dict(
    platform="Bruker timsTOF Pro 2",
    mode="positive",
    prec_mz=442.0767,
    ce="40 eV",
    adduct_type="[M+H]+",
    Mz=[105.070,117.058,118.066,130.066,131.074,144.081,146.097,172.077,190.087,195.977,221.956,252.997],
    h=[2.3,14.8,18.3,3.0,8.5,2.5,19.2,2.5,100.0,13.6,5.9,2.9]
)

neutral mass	441.0688
formula	C21H20BrN3O3
groups	amide; carbamate; benzene ring; indole; aryl bromide
smiles	CC(c1cccc(N2CCOC2=O)c1)N(C)C(=O)c1cc2cc(Br)ccc2[nH]1
name	5-bromo-N-methyl-N-{1-[3-(2-oxo-1,3-oxazolidin-3-yl)phenyl]ethyl}-1H-indole-2-carboxamide
